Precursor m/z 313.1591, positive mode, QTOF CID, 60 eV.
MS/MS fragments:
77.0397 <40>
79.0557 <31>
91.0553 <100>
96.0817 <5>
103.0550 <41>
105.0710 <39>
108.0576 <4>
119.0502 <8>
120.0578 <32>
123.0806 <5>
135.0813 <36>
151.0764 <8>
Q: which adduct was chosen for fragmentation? [M+H]+. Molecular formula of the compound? C15H24N2O3S. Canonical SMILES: C1CC(CN)CCN1S(=O)(=O)c1cc(C)c(OC)cc1C.
